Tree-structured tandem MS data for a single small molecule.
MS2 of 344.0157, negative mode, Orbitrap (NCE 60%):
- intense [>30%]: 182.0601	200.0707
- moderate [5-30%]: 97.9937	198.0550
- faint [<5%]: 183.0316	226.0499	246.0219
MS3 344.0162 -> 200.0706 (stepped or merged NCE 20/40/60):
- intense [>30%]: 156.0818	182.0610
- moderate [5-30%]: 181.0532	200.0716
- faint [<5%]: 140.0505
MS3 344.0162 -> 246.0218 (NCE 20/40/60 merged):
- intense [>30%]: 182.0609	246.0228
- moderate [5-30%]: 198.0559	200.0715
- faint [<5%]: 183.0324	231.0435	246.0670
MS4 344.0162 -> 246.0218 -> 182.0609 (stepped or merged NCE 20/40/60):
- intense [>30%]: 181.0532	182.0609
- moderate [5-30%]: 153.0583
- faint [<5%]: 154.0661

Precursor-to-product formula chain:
C15H10N3O3S2- -(C3H2N2S)-> C12H8NO3S- -(O2S)-> C12H8NO-
ADDUCT: [M-H]-
FORMULA: C15H11N3O3S2
SMILES: CN1C(=O)c2cccc3c(S(=O)(=O)Nc4nccs4)ccc1c23
